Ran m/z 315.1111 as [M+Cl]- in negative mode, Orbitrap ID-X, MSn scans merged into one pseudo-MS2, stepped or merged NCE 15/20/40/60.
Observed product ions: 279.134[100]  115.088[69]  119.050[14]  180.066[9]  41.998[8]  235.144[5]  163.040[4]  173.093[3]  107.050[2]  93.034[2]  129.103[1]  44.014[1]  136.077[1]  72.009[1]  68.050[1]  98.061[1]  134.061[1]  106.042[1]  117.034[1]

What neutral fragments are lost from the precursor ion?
ClH (hydrogen chloride) to 279.134
Assigned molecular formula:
C14H20N2O4
Name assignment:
Val-Tyr
Identify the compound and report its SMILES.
CC(C)C(N)C(=O)NC(Cc1ccc(O)cc1)C(=O)O
